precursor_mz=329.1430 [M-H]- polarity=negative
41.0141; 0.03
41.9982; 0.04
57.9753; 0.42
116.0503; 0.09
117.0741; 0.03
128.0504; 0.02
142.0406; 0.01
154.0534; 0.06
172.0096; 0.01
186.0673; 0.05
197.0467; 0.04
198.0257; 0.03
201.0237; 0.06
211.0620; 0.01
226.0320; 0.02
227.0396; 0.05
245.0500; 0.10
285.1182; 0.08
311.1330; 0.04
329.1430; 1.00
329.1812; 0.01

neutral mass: 330.1514
formula: C17H22N4OS
precursor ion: C17H21N4OS-
smiles: CCCCCCSc1nnc2c(n1)OC(C)Nc1ccccc1-2
instrument: Orbitrap ID-X
collision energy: merged NCE 20/45/60
